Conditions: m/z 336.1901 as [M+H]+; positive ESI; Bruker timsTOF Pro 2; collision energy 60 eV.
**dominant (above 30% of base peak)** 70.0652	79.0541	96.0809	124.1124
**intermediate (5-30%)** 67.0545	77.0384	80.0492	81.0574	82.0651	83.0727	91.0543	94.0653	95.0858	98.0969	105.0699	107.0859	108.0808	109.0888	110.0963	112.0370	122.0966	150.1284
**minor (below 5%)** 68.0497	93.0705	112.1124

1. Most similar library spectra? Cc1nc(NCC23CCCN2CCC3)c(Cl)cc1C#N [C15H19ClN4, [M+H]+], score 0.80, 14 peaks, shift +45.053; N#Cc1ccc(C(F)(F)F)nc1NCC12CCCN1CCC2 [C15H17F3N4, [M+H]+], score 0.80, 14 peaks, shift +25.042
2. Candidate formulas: C15H24F3N3O2 (+2.3 ppm), C20H27ClFN (+3.6 ppm), C13H29N5OS2 (+4.4 ppm), C12H25N5O6 (+7.0 ppm), C15H30NO5P (-10.0 ppm); 29 CHNOPSFCl formulas within 10 ppm
3. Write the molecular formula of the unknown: C15H24F3N3O2
4. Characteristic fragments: 70.0652 = pyrrolinium (proline/pyrrolidine immonium)
5. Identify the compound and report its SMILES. CC(=O)N1CCCC1C1CCCN1C(C)C(=O)NCC(F)(F)F
6. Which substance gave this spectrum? 2-{1'-acetyl-[2,2'-bipyrrolidin]-1-yl}-N-(2,2,2-trifluoroethyl)propanamide
